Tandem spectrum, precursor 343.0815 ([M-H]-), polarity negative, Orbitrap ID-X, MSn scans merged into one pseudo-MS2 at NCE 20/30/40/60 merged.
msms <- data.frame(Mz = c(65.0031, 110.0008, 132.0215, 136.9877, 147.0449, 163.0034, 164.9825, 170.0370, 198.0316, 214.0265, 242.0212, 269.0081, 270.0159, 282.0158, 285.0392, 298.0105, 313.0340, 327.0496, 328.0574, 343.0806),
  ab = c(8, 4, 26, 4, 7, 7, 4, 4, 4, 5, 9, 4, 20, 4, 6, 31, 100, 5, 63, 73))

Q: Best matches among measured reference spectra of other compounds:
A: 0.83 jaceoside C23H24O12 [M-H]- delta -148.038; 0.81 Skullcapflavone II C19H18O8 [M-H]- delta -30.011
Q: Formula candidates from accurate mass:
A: C11H19ClF2N4O2S (+0.7 ppm), C11H18F6O3S (+2.0 ppm), C18H16O7 (-2.4 ppm), C14H13ClN8O (-3.8 ppm), C11H22ClN2O6P (-4.7 ppm); 52 CHNOPSFCl formulas within 5 ppm
Q: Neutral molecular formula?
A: C18H16O7
Q: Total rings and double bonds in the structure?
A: 11
Q: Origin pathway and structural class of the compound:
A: Shikimates and Phenylpropanoids / Flavonoids
Q: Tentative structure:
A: COc1ccc(-c2cc(=O)c3c(O)c(OC)c(O)cc3o2)cc1OC
Q: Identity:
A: Eupatilin
Q: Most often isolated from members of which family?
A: Asteraceae
